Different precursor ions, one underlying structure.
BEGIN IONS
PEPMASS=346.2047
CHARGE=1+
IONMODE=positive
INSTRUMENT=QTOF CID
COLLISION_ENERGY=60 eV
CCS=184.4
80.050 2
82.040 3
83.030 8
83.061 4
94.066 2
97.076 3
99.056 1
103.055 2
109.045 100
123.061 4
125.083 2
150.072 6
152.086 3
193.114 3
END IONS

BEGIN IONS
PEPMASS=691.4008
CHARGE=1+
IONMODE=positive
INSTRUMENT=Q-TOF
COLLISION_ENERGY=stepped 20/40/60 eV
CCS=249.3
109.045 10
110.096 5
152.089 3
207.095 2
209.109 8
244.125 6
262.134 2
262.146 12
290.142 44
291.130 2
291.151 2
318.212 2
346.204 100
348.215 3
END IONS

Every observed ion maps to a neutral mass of 345.1974 from 346.2047 as [M+H]+, 345.1968 from 691.4008 as [2M+H]+.
1. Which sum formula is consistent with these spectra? C18H24FN5O
2. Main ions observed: from the [M+H]+ precursor, 150.072 C9H9FN+; 123.061 C8H8F+; 109.045 C7H6F+; 97.076 C5H9N2+; 83.061 C4H7N2+
3. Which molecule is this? 4-[(1-tert-butyl-1H-1,2,3-triazol-4-yl)methyl]-1-[(3-fluorophenyl)methyl]piperazin-2-one
4. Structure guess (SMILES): CC(C)(C)n1cc(CN2CCN(Cc3cccc(F)c3)C(=O)C2)nn1
